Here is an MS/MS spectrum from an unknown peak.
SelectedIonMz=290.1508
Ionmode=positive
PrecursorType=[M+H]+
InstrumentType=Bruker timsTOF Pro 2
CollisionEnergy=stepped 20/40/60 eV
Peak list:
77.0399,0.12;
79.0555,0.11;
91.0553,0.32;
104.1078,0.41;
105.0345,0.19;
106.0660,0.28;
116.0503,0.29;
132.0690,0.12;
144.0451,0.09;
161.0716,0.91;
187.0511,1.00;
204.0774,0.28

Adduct [M+H]+ -> M = 290.1508 - 1.0073 = 289.1435 Da
How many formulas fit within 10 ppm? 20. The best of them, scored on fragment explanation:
C8H19N9OS +0.7 ppm, 69%
C15H19N3O3 +3.1 ppm, 100%
C11H23F3NO2P +5.8 ppm, 76%
C9H20N7O2P +6.6 ppm, 69%
C8H16FN9O2 +8.4 ppm, 93%
Selected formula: C15H19N3O3 (error +3.1 ppm, RDBE 8).
How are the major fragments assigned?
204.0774 C10H10N3O2+, loss of C5H10O
187.0511 C10H7N2O2+, loss of C5H13NO
161.0716 C9H9N2O+, loss of C6H11NO2
132.0690 C8H8N2+, loss of C7H12NO3
116.0503 C8H6N+, loss of C7H14N2O3
104.1078 C5H14NO+, loss of C10H6N2O2
77.0399 C6H5+, loss of C9H15N3O3; phenyl
Product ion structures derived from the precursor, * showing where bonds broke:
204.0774 *NC(=O)Nc1cc(-c2ccccc2)on1
187.0511 *C(=O)Nc1cc(-c2ccccc2)on1
161.0716 *Nc1cc(-c2ccccc2)on1
104.1078 *NC(CC)CCO
Identity: 3-(1-hydroxypentan-3-yl)-1-(5-phenyl-1,2-oxazol-3-yl)urea, C15H19N3O3, structure CCC(CCO)NC(=O)Nc1cc(-c2ccccc2)on1.
